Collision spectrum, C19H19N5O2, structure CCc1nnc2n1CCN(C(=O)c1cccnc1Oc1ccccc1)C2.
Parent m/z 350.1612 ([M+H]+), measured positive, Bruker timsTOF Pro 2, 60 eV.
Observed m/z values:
77.039 (12, C6H5+), 78.034 (8, C5H4N+), 115.054 (100), 141.058 (7, C10H7N+), 142.065 (35, C10H8N+), 146.061 (5, C9H8NO+), 170.061 (78, C11H8NO+), 198.056 (87, C12H8NO2+)
Collision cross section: 176.2
